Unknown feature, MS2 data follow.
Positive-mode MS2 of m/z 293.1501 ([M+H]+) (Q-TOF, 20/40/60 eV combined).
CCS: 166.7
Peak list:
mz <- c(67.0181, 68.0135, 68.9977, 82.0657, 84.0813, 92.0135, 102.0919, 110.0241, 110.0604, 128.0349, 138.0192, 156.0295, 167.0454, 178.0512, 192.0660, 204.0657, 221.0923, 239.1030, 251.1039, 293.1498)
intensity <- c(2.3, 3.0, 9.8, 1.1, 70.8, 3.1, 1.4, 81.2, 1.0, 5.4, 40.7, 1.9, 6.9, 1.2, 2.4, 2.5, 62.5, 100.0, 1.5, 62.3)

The [M+H]+ assignment implies a neutral mass of 293.1501 - 1.0073 = 292.1428 Da.
There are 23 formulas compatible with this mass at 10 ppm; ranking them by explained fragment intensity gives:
C15H20N2O4 +1.8 ppm, 95%
C9H21N6O3P +5.3 ppm, 69%
C13H22F2N2OS +2.5 ppm, 64%
C8H17FN8O3 +7.0 ppm, 57%
Top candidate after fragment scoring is C15H20N2O4 at +1.8 ppm with RDBE 7.
Main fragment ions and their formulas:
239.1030 C11H15N2O4+, loss of C4H6
221.0923 C11H13N2O3+, loss of C4H8O
138.0192 C6H4NO3+, loss of C9H17NO
110.0241 C5H4NO2+, loss of C10H17NO2
84.0813 C5H10N+, loss of C10H11NO4; tetrahydropyridinium (piperidine type)
Bond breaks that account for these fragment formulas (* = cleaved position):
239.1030 *OC1CCCN(C(=O)c2cc(O)cc(O)n2)C1
221.0923 *C1CCCN(C(=O)c2cc(O)cc(O)n2)C1
138.0192 *C(=O)c1cc(O)cc(O)n1
110.0241 *c1cc(O)cc(O)n1
Matched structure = 6-[3-(cyclopropylmethoxy)piperidine-1-carbonyl]pyridine-2,4-diol, C15H20N2O4, O=C(c1cc(O)cc(O)n1)N1CCCC(OCC2CC2)C1
